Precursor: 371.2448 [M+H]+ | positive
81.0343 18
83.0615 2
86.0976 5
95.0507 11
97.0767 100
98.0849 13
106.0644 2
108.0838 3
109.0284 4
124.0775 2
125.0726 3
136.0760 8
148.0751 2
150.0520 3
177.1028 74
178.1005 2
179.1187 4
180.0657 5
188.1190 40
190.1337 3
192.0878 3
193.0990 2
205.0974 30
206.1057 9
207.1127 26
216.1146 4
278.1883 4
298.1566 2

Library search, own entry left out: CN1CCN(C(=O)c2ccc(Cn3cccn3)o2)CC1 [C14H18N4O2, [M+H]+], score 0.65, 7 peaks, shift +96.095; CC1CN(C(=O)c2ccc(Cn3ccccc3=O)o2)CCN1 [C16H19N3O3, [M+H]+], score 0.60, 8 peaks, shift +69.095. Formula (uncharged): C21H30N4O2. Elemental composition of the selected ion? C21H31N4O2+. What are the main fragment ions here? 207.1127 C11H15N2O2+; 205.0974 C11H13N2O2+; 188.1190 C11H14N3+; 177.1028 C10H13N2O+; 97.0767 C5H9N2+. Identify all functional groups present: amide, tertiary amine, pyridine, piperazine, furan. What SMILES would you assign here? c1cc(C(=O)N2CCN(CCc3ccncc3)CC2)oc1CN(CC)CC. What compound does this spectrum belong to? diethyl[(5-{4-[2-(pyridin-4-yl)ethyl]piperazine-1-carbonyl}furan-2-yl)methyl]amine. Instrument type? Bruker timsTOF Pro 2. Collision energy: 40 eV. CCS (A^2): 181.6.
